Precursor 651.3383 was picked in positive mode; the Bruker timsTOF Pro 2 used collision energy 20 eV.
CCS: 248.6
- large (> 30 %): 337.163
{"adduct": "[2M+Na]+", "neutral_mass": "314.1743", "formula": "C17H22N4O2", "fragments": "337.163 C17H22N4NaO2+", "rdbe": "9"}
